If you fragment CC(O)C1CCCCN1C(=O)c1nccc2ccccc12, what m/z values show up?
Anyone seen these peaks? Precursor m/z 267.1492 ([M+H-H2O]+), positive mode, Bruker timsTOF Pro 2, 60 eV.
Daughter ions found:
75.012,11 75.024,8 101.040,10 128.050,100[C9H6N+]
Ion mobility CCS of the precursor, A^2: 162.3
